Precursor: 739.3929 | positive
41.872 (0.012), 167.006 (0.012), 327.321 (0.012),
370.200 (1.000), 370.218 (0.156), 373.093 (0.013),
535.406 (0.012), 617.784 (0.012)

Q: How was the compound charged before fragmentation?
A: [2M+H]+
Q: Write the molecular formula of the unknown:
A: C18H23N7O2
Q: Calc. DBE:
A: 11
Q: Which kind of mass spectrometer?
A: Bruker timsTOF Pro 2
Q: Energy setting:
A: 20 eV
Q: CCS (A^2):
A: 294.1
